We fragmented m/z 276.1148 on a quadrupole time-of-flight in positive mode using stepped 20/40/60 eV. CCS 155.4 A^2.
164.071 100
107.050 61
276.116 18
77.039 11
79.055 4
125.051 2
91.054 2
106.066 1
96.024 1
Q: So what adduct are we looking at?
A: [M+H]+
Q: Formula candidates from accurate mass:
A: C7H14FN9S (-0.6 ppm), C6H16ClF2N7O (+0.8 ppm), C14H14FN3O2 (+1.9 ppm), C11H18ClF4N (+4.1 ppm); 23 CHNOPSFCl formulas within 10 ppm
Q: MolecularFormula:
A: C14H14FN3O2
Q: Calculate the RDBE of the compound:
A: 9
Q: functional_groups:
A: amide; benzene ring; pyridine; aryl fluoride
Q: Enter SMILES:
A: NC(=O)COc1cccc(CNc2ncccc2F)c1
